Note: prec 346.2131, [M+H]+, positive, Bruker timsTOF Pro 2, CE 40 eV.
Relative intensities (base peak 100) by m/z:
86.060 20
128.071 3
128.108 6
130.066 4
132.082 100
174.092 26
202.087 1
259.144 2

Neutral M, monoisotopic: 345.2052. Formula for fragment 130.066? C9H8N+. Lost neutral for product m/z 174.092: C8H16N2O2. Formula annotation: C19H27N3O3. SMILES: CC(=O)N1Cc2ccccc2CC1C(=O)NCC(C)N1CCOCC1.
